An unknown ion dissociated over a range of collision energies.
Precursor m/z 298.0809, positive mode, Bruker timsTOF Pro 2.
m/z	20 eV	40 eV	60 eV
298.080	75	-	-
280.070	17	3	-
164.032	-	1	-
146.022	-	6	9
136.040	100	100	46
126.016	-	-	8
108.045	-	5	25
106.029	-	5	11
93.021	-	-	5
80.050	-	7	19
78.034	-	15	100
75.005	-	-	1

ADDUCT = [M+H]+
FORMULA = C13H10F3N3O2
SMILES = COc1ncccc1C(=O)Nc1cc(C(F)(F)F)ccn1
NAME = 2-methoxy-N-[4-(trifluoromethyl)pyridin-2-yl]pyridine-3-carboxamide
